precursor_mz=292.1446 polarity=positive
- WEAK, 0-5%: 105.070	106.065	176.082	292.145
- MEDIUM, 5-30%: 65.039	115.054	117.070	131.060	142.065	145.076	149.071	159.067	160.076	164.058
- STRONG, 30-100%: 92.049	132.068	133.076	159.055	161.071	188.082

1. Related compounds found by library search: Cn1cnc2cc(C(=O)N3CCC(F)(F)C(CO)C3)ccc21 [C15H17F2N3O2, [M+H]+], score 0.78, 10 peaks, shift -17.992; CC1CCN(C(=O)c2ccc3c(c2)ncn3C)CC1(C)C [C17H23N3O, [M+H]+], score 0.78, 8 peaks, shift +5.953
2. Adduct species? [M+H]+
3. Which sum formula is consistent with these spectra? C18H17N3O
4. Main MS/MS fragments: 188.082 C10H10N3O+, 161.071 C9H9N2O+, 159.055 C9H7N2O+, 133.076 C8H9N2+, 132.068 C8H8N2+
5. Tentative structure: Cn1cnc2cc(C(=O)N3CCc4ccccc4C3)ccc21
6. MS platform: Orbitrap ID-X
7. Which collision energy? 60% (normalized)
